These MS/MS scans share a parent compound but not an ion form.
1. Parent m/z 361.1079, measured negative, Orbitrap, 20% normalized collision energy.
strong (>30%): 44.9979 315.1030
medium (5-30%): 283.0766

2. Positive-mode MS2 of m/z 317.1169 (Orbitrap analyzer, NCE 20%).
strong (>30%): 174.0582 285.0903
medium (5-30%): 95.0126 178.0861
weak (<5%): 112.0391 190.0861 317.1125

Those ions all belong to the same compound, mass 316.1097 from 361.1079 as [M+HCOO]-; 316.1096 from 317.1169 as [M+H]+.
formula	C13H20N2O5S
fragments	from the [M+H]+ precursor, 285.0903 C12H17N2O4S+, 190.0861 C11H12NO2+, 178.0861 C10H12NO2+, 174.0582 C7H12NO2S+, 95.0126 C5H3O2+
smiles	COC1(CNC(=O)c2ccoc2)CCN(S(C)(=O)=O)CC1
